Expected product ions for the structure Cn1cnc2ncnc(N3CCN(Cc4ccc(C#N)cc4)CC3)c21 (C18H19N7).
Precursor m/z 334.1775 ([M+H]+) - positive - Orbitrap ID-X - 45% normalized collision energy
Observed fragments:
176.093 100 [C8H10N5+]; 334.177 24 [C18H20N7+]; 116.049 15 [C8H6N+]; 135.066 14 [C6H7N4+]; 190.108 12 [C9H12N5+]; 150.077 10 [C6H8N5+]; 202.109 9 [C10H12N5+]; 162.077 8 [C7H8N5+]; 149.082 7; 163.085 4 [C7H9N5+]; 44.049 4 [C2H6N+]; 174.077 3 [C8H8N5+]; 185.107 2 [C12H13N2+]; 56.049 2 [C3H6N+]
